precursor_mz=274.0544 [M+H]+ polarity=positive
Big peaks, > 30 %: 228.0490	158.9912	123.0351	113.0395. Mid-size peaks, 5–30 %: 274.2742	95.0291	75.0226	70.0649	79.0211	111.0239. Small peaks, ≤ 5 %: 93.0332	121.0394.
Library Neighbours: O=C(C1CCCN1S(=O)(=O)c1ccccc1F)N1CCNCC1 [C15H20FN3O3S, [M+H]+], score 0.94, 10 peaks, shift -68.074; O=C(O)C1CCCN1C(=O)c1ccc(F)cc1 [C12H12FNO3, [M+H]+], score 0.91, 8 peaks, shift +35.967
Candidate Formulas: C11H12FNO4S (+0.1 ppm), C7H11N7OS2 (+1.7 ppm), C8H10F3NO6 (+4.0 ppm); 17 CHNOPSFCl formulas within 5 ppm
Formula: C11H12FNO4S
Precursor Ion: C11H13FNO4S+
Neutral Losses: CH2O2 (formic acid (or H2O + CO)) to 228.0490
Smiles: O=C(O)C1CCCN1S(=O)(=O)c1ccccc1F
Instrument: Orbitrap ID-X
Collision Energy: NCE 20/30/60 merged
